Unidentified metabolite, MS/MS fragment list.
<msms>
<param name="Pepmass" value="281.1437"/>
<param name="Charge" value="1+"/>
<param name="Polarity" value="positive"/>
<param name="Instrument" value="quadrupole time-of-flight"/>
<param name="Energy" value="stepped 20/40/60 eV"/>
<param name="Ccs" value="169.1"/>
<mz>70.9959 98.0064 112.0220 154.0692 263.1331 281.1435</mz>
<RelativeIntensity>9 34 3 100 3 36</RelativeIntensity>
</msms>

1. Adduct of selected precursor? [M+H]+
2. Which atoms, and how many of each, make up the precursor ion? C13H21N4OS+
3. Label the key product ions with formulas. 154.0692 C8H12NS+; 98.0064 C4H4NS+
4. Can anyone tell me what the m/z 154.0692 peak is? C8H12NS+
5. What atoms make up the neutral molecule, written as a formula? C13H20N4OS
6. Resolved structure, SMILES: CC(O)Cc1cn(Cc2csc(C(C)(C)C)n2)nn1
